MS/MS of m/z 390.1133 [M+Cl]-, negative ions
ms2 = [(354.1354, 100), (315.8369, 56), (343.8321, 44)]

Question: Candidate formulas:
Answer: C18H26FNOS2 (-0.2 ppm), C14H23F2NO7 (-1.0 ppm), C18H18FN5O2 (-1.6 ppm), C15H27F2NO2S2 (-3.5 ppm); 30 CHNOPSFCl formulas within 5 ppm
Question: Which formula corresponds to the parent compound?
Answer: C18H18FN5O2
Question: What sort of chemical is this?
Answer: Phenylpropanoids and polyketides / Macrolactams
Question: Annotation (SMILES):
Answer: CC1CNC(=O)c2cnn3ccc(nc23)NC(C)c2cc(F)ccc2O1
Question: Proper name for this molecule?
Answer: Repotrectinib
Question: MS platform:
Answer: Orbitrap ID-X
Question: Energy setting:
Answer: NCE 15/20/60 merged
